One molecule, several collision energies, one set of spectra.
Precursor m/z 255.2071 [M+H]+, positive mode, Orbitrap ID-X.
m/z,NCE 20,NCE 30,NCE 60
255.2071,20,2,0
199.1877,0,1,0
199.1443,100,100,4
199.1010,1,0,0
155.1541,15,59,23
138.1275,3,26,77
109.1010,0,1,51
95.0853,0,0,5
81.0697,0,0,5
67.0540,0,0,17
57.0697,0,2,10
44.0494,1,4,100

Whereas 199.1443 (C10H19N2O2+) is the most intense fragment under gentle conditions, 44.0494 (C2H6N+) prevails under harsh ones.
{"fragments": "199.1443 C10H19N2O2+, 155.1541 C9H19N2+, 138.1275 C9H16N+, 109.1010 C8H13+, 67.0540 C5H7+, 57.0697 C4H9+, 44.0494 C2H6N+", "formula": "C14H26N2O2", "smiles": "CC(C)(C)OC(=O)NC1CCCC12CCNCC2"}
